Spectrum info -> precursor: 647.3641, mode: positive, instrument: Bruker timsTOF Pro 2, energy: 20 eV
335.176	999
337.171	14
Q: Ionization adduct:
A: [2M+Na]+
Q: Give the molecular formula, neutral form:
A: C16H28N2O2S
